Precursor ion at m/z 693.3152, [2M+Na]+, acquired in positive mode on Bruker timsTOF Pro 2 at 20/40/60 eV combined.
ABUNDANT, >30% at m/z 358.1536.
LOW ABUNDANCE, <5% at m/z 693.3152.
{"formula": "C20H21N3O2", "fragments": "358.1536 C20H21N3NaO2+"}
